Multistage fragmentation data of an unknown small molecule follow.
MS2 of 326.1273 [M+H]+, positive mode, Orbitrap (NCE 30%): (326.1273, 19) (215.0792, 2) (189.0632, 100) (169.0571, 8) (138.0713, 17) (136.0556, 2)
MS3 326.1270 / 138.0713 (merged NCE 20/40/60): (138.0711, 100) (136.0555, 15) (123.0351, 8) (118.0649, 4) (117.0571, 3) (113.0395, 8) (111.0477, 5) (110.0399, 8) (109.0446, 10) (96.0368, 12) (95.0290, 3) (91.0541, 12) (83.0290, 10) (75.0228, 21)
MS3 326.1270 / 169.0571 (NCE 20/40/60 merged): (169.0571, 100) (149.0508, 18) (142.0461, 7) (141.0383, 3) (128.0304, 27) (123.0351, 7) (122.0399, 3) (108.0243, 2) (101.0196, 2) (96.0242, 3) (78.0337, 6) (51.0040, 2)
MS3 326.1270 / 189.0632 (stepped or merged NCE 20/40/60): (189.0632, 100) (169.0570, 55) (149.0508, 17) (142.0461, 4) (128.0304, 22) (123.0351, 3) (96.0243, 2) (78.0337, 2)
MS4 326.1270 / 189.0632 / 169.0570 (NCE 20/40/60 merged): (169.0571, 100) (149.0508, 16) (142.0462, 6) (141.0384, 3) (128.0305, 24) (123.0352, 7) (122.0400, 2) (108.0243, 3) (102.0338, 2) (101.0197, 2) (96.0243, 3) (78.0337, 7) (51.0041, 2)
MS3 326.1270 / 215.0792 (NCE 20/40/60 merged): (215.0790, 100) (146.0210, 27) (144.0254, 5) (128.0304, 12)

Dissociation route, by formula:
C16H16F4N3+, minus C8H7F3N2 gives C8H9FN+
C16H16F4N3+, minus C8H9F2N gives C8H7F2N2+
C16H16F4N3+, minus C8H8FN gives C8H8F3N2+, minus FH gives C8H7F2N2+
C16H16F4N3+, minus C6H6FN gives C10H10F3N2+
Neutral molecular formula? C16H15F4N3. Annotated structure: Fc1ccc(N2CCN(c3ncccc3C(F)(F)F)CC2)cc1.
